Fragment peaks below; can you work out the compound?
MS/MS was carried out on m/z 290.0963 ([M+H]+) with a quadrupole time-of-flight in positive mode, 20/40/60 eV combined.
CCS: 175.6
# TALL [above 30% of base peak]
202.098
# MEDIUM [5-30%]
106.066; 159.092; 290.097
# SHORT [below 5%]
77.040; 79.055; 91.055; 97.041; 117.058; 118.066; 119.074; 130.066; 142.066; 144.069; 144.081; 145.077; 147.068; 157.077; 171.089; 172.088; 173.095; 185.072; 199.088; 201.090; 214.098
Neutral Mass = 289.0885
Fragments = 214.098 C12H12N3O+, 202.098 C11H12N3O+, 185.072 C11H9N2O+, 159.092 C10H11N2+, 118.066 C8H8N+, 106.066 C7H8N+, 77.040 C6H5+
Diagnostic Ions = 77.040 = phenyl
Formula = C14H15N3O2S
Rdbe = 9
Smiles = CSCC(=O)Nc1ccc(Oc2ncccn2)cc1C
